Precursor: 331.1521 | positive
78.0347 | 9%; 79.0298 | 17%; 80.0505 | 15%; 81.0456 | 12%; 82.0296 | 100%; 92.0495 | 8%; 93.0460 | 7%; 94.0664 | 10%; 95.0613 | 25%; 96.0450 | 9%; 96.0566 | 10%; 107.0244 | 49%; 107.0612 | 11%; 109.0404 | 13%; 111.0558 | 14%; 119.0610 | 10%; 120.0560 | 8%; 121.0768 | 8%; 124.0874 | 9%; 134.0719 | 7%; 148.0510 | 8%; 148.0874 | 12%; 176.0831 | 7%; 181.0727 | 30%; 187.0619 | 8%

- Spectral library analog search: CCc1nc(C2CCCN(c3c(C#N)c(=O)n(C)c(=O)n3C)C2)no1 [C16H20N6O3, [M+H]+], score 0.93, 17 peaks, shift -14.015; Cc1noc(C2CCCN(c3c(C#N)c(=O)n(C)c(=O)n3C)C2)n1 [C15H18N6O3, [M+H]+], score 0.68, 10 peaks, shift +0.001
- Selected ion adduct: [M+H]+
- Possible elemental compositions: C15H18N6O3 (+2.4 ppm), C12H25ClF2N4S (-2.5 ppm), C13H20F2N6S (+3.0 ppm), C10H19ClN10O (+5.0 ppm), C10H24F2N6S2 (-7.2 ppm); 56 CHNOPSFCl formulas within 10 ppm
- Which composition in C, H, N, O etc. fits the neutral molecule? C15H18N6O3
- Assigned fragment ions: 181.0727 C7H9N4O2+; 107.0244 C5H3N2O+; 95.0613 C5H7N2+; 82.0296 C4H4NO+; 79.0298 C4H3N2+
- Can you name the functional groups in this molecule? nitrile, piperidine, pyrimidine
- Structure, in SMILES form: Cc1nc(C2CCCN(c3c(C#N)c(=O)n(C)c(=O)n3C)C2)no1
- MS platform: Bruker timsTOF Pro 2
- CE: 60 eV
- CCS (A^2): 171.5
